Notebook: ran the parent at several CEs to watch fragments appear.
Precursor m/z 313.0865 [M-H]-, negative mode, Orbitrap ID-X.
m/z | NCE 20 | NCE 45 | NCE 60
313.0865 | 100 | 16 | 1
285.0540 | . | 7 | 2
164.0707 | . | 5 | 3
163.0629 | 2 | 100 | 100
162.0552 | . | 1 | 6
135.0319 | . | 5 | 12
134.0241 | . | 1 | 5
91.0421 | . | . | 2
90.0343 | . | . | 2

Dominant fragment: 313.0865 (C13H17N2O5S-) at low energy, 163.0629 (C9H9NO2-) at high energy.
What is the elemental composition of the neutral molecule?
C13H18N2O5S
Structure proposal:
CCOC(=O)c1ccc(NS(=O)(=O)N2CCOCC2)cc1
